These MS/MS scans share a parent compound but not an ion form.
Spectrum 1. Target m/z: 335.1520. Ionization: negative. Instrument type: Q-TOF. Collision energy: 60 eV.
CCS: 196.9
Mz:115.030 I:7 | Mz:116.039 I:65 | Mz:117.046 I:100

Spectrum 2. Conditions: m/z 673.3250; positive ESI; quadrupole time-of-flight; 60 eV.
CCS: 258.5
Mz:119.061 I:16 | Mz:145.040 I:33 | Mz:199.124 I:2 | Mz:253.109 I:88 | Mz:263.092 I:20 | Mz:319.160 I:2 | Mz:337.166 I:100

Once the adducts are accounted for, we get 336.1593 from 335.1520 as [M-H]-, 336.1589 from 673.3250 as [2M+H]+.
FORMULA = C19H20N4O2
FRAGMENTS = from the [M-H]- precursor, 117.046 C7H5N2-; 116.039 C7H4N2-; 115.030 C7H3N2-
SMILES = CC(C)(C)C(=O)Nc1ccc(NC(=O)c2ccc3[nH]cnc3c2)cc1
